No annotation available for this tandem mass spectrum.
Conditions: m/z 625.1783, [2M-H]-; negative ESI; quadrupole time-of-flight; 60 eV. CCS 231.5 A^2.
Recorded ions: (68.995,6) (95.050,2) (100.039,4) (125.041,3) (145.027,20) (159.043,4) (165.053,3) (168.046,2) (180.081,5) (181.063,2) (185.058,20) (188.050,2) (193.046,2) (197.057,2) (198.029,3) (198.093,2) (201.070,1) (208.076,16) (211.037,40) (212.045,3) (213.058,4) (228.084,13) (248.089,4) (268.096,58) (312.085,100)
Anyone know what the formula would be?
C15H14F3NO3
Give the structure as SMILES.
O=C(NC1(C(=O)O)CC1)C1CC1c1ccccc1C(F)(F)F
Known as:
1-{2-[2-(trifluoromethyl)phenyl]cyclopropaneamido}cyclopropane-1-carboxylic acid
